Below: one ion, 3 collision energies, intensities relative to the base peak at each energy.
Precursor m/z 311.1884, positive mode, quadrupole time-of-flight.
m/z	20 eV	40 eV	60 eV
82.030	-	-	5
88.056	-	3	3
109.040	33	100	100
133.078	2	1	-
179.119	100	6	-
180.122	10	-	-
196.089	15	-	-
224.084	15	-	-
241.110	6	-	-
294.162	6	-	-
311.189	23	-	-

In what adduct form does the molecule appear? [M+H]+. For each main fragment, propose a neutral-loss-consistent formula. 224.084 C10H11FN3O2+; 196.089 C9H11FN3O+; 109.040 C5H5N2O+. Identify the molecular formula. C15H23FN4O2. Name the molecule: (2S,4R)-4-fluoro-1-[5-methyl-1-(pentan-3-yl)-1H-pyrazole-4-carbonyl]pyrrolidine-2-carboxamide. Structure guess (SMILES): C1(F)CC(C(N)=O)N(C(=O)c2cnn(C(CC)CC)c2C)C1.
